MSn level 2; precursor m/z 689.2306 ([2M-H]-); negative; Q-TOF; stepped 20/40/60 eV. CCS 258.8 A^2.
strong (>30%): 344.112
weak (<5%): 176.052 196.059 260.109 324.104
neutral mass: 345.1188
formula: C16H18F3NO4
precursor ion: C32H35F6N2O8-
fragments: 344.112 C16H17F3NO4-
rdbe: 7
groups: carboxylic acid, amide, benzene ring, pyrrolidine, trifluoromethyl
smiles: O=C(O)C1CN(C(=O)COCCc2ccccc2)CC1C(F)(F)F
